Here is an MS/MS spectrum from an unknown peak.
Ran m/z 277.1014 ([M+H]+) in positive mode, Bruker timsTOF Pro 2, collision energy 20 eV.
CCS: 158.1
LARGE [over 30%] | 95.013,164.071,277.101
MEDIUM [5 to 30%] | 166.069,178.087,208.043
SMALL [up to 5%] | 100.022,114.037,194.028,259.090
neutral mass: 276.0932
formula: C14H16N2O2S
groups: amide; piperidine; furan; thiazole
smiles: Cc1csc(C2CCCCN2C(=O)c2ccoc2)n1
